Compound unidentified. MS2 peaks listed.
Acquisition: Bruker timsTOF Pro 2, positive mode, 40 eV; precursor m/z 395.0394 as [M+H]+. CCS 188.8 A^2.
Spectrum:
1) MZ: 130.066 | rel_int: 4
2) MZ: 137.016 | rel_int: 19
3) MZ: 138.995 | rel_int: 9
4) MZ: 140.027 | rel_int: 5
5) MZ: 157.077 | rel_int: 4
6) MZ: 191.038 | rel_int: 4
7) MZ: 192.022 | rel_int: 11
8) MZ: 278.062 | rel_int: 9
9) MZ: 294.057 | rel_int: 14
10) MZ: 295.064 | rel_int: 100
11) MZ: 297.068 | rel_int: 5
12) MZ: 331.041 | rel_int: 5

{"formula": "C18H16Cl2N2O2S", "smiles": "CS(=O)Cc1ccc(Cl)c(NCc2ncc(-c3cccc(Cl)c3)o2)c1", "name": "2-chloro-N-{[5-(3-chlorophenyl)-1,3-oxazol-2-yl]methyl}-5-(methanesulfinylmethyl)aniline"}
